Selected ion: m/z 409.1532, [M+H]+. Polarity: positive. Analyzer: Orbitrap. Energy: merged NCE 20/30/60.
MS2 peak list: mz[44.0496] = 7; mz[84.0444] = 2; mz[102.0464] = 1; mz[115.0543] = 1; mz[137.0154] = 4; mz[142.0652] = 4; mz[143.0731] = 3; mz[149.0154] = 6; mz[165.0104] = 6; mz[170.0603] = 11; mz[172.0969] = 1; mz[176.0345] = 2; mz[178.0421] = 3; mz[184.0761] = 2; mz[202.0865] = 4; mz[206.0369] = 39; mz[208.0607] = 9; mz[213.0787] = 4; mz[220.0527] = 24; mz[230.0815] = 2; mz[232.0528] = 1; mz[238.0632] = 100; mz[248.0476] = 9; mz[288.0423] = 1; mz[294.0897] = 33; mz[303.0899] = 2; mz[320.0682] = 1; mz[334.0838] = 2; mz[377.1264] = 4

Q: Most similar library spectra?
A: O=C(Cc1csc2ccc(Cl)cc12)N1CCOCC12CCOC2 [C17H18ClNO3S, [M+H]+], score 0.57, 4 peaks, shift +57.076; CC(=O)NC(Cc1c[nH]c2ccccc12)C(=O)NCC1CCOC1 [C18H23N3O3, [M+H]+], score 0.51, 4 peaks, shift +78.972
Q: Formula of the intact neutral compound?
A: C20H25ClN2O5
Q: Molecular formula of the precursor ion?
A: C20H26ClN2O5+
Q: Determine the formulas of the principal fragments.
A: 294.0897 C15H17ClNO3+, 238.0632 C12H13ClNO2+, 206.0369 C11H9ClNO+
